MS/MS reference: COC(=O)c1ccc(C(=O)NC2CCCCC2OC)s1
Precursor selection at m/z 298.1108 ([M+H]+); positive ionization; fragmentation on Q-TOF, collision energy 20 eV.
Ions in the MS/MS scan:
81.0708 = 59 C6H9+
168.9961 = 1000 C7H5O3S+
186.0227 = 403 C7H8NO3S+
266.0850 = 967 C13H16NO3S+
298.1116 = 103 C14H20NO4S+
Ion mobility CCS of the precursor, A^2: 168.0
